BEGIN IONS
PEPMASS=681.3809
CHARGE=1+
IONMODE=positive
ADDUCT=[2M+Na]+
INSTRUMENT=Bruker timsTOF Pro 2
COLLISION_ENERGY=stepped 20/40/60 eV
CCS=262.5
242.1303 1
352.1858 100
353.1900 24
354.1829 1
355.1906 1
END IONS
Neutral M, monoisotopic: 329.1964
Which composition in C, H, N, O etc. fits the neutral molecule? C16H23N7O
